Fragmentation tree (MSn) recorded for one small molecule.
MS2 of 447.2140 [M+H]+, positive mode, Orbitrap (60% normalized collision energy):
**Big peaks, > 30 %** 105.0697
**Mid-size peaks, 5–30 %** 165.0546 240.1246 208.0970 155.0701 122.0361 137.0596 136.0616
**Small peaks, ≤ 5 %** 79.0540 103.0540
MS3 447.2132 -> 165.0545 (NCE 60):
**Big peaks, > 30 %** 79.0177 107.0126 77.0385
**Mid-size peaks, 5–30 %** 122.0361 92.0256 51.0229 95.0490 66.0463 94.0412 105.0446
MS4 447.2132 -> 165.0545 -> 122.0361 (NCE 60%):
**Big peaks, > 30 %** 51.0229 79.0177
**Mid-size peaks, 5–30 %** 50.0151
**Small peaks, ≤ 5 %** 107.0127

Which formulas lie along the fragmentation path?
C24H27N6O3+ -(C15H18N6)-> C9H9O3+ -(C2H3O)-> C7H6O2+
Q: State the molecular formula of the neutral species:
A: C24H26N6O3
Q: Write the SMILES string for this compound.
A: COc1cc(OC)cc(C(=O)NCCn2ncc3c(NCCc4ccccc4)ncnc32)c1
